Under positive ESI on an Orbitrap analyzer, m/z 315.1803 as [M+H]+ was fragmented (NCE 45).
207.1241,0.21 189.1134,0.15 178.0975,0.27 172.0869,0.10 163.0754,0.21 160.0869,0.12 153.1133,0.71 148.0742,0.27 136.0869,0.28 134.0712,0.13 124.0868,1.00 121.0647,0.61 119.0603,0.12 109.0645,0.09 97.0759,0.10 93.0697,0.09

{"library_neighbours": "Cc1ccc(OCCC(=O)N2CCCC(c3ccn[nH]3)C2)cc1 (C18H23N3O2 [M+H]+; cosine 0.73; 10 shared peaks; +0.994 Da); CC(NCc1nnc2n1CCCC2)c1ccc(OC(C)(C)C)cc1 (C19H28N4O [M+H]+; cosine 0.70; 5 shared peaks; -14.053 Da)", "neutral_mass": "314.1743", "candidate_formulas": "C10H27FN6S2 (+2.4 ppm), C11H27ClN4O4 (+3.0 ppm), C17H22N4O2 (-4.0 ppm), C13H18N10 (+4.6 ppm); 18 CHNOPSFCl formulas within 5 ppm", "formula": "C17H22N4O2", "precursor_ion": "C17H23N4O2+", "fragments": "207.1241 C10H15N4O+, 178.0975 C9H12N3O+, 163.0754 C10H11O2+, 153.1133 C7H13N4+, 148.0742 C7H8N4+, 136.0869 C7H10N3+, 124.0868 C6H10N3+, 121.0647 C8H9O+", "groups": "amide, secondary amine, benzene ring, pyrrolidine, pyrazole", "smiles": "Cc1cccc(OCCC(=O)Nc2cn[nH]c2C2CCNC2)c1", "name": "3-(3-methylphenoxy)-N-[5-(pyrrolidin-3-yl)-1H-pyrazol-4-yl]propanamide"}
